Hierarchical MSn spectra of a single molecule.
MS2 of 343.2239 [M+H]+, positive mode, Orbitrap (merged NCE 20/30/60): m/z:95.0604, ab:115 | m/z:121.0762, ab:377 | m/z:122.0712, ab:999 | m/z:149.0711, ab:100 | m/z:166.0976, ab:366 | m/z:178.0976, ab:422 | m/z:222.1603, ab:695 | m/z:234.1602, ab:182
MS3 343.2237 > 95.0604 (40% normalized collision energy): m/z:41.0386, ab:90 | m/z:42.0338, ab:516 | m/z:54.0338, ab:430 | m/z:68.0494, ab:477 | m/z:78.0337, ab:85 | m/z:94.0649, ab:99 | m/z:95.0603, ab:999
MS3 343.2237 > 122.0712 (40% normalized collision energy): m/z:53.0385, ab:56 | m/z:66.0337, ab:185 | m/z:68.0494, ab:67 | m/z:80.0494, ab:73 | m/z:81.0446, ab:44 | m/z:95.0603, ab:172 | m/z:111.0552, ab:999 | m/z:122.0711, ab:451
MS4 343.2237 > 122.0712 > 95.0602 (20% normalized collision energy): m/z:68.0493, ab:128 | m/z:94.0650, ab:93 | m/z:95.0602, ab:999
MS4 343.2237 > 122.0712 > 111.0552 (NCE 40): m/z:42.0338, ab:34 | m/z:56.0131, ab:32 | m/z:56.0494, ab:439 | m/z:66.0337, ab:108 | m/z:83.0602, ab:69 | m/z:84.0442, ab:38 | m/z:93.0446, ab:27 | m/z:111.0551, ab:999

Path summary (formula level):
C18H27N6O+ -(C13H20N4O)-> C5H7N2+
C18H27N6O+ -(C12H19N3O)-> C6H8N3+ -(CHN)-> C5H7N2+
Q: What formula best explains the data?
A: C18H26N6O
Q: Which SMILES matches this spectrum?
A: Cc1cnc(NCC2CC(=O)N(C(C)(C)C)C2c2cnn(C)c2)nc1
